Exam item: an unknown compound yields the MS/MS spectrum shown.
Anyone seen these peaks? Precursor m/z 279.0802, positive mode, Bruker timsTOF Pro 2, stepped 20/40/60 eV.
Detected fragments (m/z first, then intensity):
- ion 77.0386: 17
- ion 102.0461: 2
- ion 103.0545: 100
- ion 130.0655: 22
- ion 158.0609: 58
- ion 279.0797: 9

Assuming [M+H]+, subtracting the adduct gives 279.0802 - 1.0073 = 278.0729 Da for the neutral.
Tolerance 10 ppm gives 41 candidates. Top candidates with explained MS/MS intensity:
C11H8F2N6O +0.6 ppm, 100%
C13H14N2O3S +1.5 ppm, 100%
C14H7FN6 +4.7 ppm, 100%
Spectrum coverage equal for C13H14N2O3S and C14H7FN6. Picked C13H14N2O3S, +1.5 ppm, RDBE 8.
Can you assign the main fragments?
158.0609 C10H8NO+, loss of C3H7NO2S
130.0655 C9H8N+, loss of C4H7NO3S
77.0386 C6H5+, loss of C7H10N2O3S; phenyl
It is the C13H14N2O3S compound drawn as O=S1(=O)CCCN1Cc1coc(-c2ccccc2)n1.
